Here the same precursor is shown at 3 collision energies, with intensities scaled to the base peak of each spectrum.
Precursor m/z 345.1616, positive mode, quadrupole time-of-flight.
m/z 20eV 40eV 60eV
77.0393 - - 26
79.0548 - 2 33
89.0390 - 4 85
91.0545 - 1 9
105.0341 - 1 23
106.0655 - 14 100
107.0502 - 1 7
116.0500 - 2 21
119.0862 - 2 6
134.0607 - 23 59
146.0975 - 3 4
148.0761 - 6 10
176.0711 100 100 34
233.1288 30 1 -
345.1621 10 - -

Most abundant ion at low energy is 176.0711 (C10H10NO2+); at high energy it is 106.0655 (C7H8N+).
Q: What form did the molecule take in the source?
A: [M+H]+
Q: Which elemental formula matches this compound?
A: C19H21FN2O3
Q: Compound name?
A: 4-(acetamidomethyl)-N-[2-(2-fluorophenoxy)propyl]benzamide
Q: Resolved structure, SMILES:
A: CC(=O)NCc1ccc(C(=O)NCC(C)Oc2ccccc2F)cc1
